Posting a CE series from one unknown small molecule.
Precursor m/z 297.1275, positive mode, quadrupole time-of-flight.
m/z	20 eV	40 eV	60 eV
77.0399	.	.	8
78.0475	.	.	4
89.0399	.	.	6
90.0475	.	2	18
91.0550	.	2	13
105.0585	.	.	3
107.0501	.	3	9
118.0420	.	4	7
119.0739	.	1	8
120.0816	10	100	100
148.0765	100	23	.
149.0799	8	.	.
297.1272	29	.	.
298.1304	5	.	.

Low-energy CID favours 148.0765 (C9H10NO+), whereas high-energy CID favours 120.0816 (C8H10N+).
{"adduct": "[M+H]+", "fragments": "148.0765 C9H10NO+, 120.0816 C8H10N+, 91.0550 C7H7+, 90.0475 C7H6+", "formula": "C14H20N2O3S", "smiles": "CNC(=O)c1ccc(CN2CCCS(=O)(=O)CC2)cc1"}
